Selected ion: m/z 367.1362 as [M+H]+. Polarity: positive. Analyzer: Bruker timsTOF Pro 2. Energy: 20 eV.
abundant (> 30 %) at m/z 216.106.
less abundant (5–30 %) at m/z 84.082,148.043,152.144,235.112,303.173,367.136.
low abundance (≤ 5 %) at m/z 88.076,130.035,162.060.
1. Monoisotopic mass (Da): 366.1283
2. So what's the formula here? C14H26N2O5S2
3. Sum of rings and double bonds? 3
4. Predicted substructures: sulfonamide, piperidine, morpholine
5. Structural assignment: O=S(=O)(CCC1CC1)N1CCCC(S(=O)(=O)N2CCOCC2)C1
